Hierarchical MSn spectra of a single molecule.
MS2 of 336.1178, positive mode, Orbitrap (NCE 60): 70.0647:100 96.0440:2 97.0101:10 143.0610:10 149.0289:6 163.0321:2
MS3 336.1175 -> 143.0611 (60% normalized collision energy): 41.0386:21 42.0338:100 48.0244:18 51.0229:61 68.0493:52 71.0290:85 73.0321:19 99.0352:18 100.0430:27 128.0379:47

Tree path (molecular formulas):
C16H19FN3O2S+ -(C10H11NOS)-> C6H8FN2O+
1. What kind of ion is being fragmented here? [M+H]+
2. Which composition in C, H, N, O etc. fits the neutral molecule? C16H18FN3O2S
3. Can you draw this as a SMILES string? CCc1ncnc(OC2CCN(C(=O)Cc3ccsc3)C2)c1F
